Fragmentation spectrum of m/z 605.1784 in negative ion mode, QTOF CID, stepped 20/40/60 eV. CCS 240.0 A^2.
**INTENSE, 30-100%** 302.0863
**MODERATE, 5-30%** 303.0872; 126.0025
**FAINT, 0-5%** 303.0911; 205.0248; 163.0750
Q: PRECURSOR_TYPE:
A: [2M-H]-
Q: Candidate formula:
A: C16H17NO3S
Q: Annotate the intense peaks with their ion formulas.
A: 302.0863 C16H16NO3S-; 126.0025 C5H4NOS-
Q: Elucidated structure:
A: Cc1ccccc1CC(CNC(=O)c1ccsc1)C(=O)O
